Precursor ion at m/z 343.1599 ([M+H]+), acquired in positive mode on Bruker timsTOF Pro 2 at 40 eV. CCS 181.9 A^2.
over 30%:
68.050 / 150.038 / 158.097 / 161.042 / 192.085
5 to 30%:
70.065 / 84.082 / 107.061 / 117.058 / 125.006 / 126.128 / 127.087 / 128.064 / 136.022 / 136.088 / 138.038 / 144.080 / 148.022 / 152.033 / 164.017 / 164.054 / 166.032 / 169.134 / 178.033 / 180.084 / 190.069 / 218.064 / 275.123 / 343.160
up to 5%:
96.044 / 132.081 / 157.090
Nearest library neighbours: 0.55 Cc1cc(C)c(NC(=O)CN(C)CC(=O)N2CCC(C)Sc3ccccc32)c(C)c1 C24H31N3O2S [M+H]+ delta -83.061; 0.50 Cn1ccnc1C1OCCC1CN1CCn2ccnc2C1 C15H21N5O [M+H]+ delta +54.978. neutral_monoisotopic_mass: 342.1514. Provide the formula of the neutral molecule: C18H22N4OS. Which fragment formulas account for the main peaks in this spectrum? 192.085 C11H14NS+; 161.042 C10H9S+; 158.097 C11H12N+; 150.038 C8H8NS+; 68.050 C4H6N+. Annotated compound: 1-(2-methyl-2,3,4,5-tetrahydro-1,5-benzothiazepin-5-yl)-2-[3-(1H-pyrazol-1-yl)azetidin-1-yl]ethan-1-one. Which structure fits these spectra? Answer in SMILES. CC1CCN(C(=O)CN2CC(n3cccn3)C2)c2ccccc2S1.
